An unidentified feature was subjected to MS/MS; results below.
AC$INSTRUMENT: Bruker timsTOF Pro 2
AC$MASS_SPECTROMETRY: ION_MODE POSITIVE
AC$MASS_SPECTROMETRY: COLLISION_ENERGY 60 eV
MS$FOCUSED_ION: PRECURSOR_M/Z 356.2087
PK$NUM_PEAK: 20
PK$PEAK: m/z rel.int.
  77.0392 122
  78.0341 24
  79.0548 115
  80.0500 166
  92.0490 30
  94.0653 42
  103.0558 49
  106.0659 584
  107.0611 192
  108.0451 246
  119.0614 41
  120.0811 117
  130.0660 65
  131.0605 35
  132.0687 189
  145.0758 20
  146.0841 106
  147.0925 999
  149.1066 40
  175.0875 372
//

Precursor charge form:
[M+H]+
Formula:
C19H25N5O2
Proposed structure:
Cc1nc(C2CC2)nc(C)c1C(=O)NC1CC(Cn2cccn2)CC1O
